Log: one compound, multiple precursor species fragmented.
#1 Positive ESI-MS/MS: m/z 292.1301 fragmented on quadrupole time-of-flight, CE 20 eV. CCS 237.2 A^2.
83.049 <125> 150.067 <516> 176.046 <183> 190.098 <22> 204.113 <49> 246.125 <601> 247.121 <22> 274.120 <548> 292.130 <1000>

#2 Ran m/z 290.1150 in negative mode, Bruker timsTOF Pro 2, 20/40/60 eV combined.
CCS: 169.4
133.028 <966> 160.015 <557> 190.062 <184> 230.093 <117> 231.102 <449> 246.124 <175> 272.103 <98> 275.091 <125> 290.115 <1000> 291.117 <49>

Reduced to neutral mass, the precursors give 291.1228 from 292.1301 as [M+H]+, 291.1223 from 290.1150 as [M-H]-.
FORMULA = C14H17N3O4
FRAGMENTS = from the [M-H]- precursor, 275.091 C13H13N3O4-; 246.124 C13H16N3O2-; 230.093 C12H12N3O2-; 190.062 C9H8N3O2-; 160.015 C7H2N3O2-
SMILES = c1nc2onc(C)c2cc1NC(=O)CC(C)(C)CC(=O)O
